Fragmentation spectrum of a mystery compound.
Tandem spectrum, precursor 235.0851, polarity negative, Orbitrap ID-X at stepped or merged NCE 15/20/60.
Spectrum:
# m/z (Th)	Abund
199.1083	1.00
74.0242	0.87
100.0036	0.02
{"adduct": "[M+Cl]-", "neutral_mass": "200.1161", "precursor_ion": "C9H16ClN2O3-", "fragments": "199.1083 C9H15N2O3-, 74.0242 C2H4NO2-", "neutral_losses": "ClH (hydrogen chloride) to 199.1083", "diagnostic_ions": "74.0242 = glycinate", "formula": "C9H16N2O3", "rdbe": "3", "smiles": "N(C(=O)NCC(=O)O)C1CCCCC1", "name": "N-[(CYCLOHEXYLAMINO)CARBONYL]GLYCINE"}
